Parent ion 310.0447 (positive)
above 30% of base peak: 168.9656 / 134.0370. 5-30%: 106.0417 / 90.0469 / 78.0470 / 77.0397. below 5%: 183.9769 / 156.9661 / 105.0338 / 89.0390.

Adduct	[M+H]+
Neutral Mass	309.0364
Formula	C14H16BrNO2
Groups	carboxylic acid, tertiary amine, benzene ring, piperidine, aryl bromide
Name	2-{3-azabicyclo[4.1.0]heptan-3-yl}-2-(2-bromophenyl)acetic acid
Smiles	O=C(O)C(c1ccccc1Br)N1CCC2CC2C1
Instrument	Bruker timsTOF Pro 2
Collision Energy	60 eV
Ccs	155.4
